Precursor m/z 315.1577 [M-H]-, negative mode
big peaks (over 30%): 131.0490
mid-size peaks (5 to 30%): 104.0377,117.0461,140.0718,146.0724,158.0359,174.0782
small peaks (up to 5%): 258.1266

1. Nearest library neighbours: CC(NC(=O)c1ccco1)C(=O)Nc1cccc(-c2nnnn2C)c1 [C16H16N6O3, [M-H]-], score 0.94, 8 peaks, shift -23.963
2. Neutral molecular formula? C15H20N6O2
3. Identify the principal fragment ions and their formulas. 174.0782 C8H8N5-; 140.0718 C7H10NO2-; 117.0461 C7H5N2-
4. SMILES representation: Cn1nnnc1-c1cccc(NC(=O)CNC(=O)C(C)(C)C)c1
5. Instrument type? Bruker timsTOF Pro 2
6. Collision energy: 40 eV
7. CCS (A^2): 182.4
